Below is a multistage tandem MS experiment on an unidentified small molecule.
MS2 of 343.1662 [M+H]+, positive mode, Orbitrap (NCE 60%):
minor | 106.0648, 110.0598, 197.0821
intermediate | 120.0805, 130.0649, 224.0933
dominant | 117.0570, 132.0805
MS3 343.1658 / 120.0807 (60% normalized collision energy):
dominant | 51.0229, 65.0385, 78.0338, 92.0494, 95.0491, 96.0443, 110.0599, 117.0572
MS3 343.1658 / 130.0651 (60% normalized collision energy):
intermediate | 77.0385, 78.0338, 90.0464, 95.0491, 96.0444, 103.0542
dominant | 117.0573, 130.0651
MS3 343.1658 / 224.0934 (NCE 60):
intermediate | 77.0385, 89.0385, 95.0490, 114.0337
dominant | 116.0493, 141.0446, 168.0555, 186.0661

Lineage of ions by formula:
C20H19N6+, minus C12H9N5 gives C8H10N+
C20H19N6+, minus C11H11N5 gives C9H8N+
C20H19N6+, minus C8H9N gives C12H10N5+
Determine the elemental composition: C20H18N6
Suggested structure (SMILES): c12cnn(-c3ccccc3)c1ncnc2N1CCC(c2ccccn2)C1
Identify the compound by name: 2-(1-{1-phenyl-1H-pyrazolo[3,4-d]pyrimidin-4-yl}pyrrolidin-3-yl)pyridine
